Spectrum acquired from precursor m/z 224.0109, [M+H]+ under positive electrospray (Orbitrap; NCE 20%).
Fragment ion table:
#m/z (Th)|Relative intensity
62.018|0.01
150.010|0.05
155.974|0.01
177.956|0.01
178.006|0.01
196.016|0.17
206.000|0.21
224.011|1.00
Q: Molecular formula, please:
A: C10H6ClNO3
Q: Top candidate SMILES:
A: c1(Cl)ccccc1-c1ocnc1C(=O)O
